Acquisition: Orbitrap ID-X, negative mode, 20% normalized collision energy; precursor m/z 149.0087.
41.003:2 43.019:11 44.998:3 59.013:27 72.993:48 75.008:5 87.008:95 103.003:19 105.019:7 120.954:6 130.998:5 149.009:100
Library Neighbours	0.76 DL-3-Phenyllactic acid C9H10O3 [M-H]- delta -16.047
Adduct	[M-H]-
Formula	C4H6O6
Fragments	130.998 C4H3O5-, 105.019 C3H5O4-, 103.003 C3H3O4-, 87.008 C3H3O3-, 75.008 C2H3O3-, 72.993 C2HO3-, 59.013 C2H3O2-, 43.019 C2H3O-
Np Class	Fatty acids > Fatty Acids and Conjugates > Hydroxy fatty acids
Smiles	O=C(O)C(O)C(O)C(=O)O
Name	Tartaric acid
Reported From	Punica granatum, Vitis vinifera, among others
